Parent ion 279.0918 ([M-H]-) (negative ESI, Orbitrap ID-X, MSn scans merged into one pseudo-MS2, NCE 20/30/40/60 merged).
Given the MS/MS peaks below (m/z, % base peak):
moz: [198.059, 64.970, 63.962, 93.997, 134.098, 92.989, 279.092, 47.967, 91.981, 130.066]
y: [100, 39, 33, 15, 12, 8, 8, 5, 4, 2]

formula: C12H16N4O2S
rdbe: 7
groups: sulfonamide; benzene ring
smiles: n1cnc(CN(C)S(=O)(=O)c2ccc(C)cc2C)[nH]1
